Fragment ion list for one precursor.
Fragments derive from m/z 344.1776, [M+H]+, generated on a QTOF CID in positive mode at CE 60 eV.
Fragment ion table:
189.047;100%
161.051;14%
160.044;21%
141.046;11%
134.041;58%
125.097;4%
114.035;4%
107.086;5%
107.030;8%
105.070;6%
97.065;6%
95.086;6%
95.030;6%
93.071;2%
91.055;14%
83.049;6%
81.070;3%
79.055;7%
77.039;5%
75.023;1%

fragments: 189.047 C10H6FN2O+, 161.051 C9H6FN2+, 160.044 C9H5FN2+
formula: C19H22FN3O2
name: N-{7,7-dimethyl-2-oxabicyclo[3.2.0]heptan-6-yl}-1-(4-fluorophenyl)-N-methyl-1H-pyrazole-3-carboxamide
smiles: CN(C(=O)c1ccn(-c2ccc(F)cc2)n1)C1C2CCOC2C1(C)C
